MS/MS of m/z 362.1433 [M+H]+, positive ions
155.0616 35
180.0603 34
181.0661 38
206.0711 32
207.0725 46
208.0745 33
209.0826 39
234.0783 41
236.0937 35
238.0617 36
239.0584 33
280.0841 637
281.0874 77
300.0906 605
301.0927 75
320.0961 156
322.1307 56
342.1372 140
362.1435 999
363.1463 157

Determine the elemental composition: C17H17F2N5O2. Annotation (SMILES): CC(C)n1ncc2c(C(=O)O)cc(C=Cc3cn(C)nc3C(F)F)nc21. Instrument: Bruker timsTOF Pro 2. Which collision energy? stepped 20/40/60 eV. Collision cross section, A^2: 187.4.
